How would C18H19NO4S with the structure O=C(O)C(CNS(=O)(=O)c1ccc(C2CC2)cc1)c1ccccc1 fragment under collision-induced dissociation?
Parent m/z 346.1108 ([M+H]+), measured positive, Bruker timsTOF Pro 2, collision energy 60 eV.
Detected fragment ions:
77.0399:3[C6H5+] 79.0552:5[C6H7+] 91.0548:100[C7H7+] 105.0691:7[C8H9+] 106.0658:7 115.0557:6[C9H7+] 119.0496:82[C8H7O+] 131.0502:3[C9H7O+] 134.0610:13[C8H8NO+] 162.0543:5[C9H8NO2+] 163.0599:3 241.1077:3
